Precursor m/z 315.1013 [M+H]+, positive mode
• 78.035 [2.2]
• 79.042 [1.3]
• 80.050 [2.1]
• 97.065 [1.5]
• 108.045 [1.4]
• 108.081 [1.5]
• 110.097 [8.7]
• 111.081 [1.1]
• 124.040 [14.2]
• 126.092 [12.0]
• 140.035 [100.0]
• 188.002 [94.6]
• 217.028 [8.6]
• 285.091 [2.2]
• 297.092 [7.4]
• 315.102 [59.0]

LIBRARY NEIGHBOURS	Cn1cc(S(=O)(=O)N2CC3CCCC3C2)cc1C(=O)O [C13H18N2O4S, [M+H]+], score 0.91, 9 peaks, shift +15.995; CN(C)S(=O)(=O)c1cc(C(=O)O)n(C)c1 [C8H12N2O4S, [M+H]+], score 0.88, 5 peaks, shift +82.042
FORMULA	C13H18N2O5S
FRAGMENTS	297.092 C13H17N2O4S+; 217.028 C7H9N2O4S+; 188.002 C6H6NO4S+; 126.092 C7H12NO+; 124.040 C6H6NO2+; 110.097 C7H12N+
RDBE	6
SMILES	Cn1cc(S(=O)(=O)N2CCC3(CCOC3)C2)cc1C(=O)O
INSTRUMENT	Bruker timsTOF Pro 2
COLLISION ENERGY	stepped 20/40/60 eV
CCS	169.8
